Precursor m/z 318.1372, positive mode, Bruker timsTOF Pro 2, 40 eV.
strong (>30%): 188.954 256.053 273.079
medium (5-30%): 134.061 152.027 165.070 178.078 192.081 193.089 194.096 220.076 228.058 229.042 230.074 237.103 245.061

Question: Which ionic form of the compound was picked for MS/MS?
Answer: [M+H]+
Question: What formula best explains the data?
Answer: C17H20ClN3O
Question: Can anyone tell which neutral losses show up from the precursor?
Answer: C2H7N (dimethylamine or ethylamine) to 273.079
Question: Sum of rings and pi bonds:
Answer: 9
Question: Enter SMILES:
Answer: CN(C)Cc1cc(NCc2cccc(C(N)=O)c2)ccc1Cl
Question: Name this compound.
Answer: 3-[({4-chloro-3-[(dimethylamino)methyl]phenyl}amino)methyl]benzamide
